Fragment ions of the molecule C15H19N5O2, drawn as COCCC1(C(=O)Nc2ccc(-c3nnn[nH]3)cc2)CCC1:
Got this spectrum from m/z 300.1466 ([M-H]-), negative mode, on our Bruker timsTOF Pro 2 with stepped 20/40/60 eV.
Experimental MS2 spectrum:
peak_mz;norm. int.
300.147;57
272.141;100
244.135;57
216.103;8
184.076;9
156.102;5
124.076;5
116.050;6
103.043;4
CCS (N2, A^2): 184.8
